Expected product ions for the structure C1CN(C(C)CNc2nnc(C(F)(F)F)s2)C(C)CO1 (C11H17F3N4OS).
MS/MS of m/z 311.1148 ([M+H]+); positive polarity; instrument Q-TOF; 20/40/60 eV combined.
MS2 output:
311.1152 / 100, 210.0313 / 60, 142.1231 / 52, 84.0807 / 12, 102.0918 / 5, 181.9998 / 4, 183.0202 / 4, 212.0269 / 3
170.0001 / 3
CCS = 163.2
